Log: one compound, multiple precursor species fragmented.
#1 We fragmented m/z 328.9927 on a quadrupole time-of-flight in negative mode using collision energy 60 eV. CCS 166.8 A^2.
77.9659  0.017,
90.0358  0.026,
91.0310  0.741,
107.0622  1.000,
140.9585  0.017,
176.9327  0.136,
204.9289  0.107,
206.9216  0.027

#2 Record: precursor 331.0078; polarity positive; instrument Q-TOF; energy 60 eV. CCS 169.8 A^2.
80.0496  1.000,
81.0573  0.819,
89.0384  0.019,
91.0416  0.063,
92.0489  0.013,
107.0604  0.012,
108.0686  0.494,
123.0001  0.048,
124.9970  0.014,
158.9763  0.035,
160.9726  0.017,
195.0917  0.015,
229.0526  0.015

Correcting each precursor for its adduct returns 330.0000 from 328.9927 as [M-H]-, 330.0005 from 331.0078 as [M+H]+.
Question: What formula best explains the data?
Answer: C13H12Cl2N2O2S
Question: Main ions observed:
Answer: from the [M+H]+ precursor, 158.9763 C7H5Cl2+; 123.0001 C7H4Cl+; 108.0686 C6H8N2+; 91.0416 C6H5N+; 80.0496 C5H6N+
Question: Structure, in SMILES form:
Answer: Cc1cccc(NS(=O)(=O)c2cc(Cl)c(Cl)cc2C)n1
Question: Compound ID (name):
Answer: 4,5-dichloro-2-methyl-N-(6-methylpyridin-2-yl)benzene-1-sulfonamide
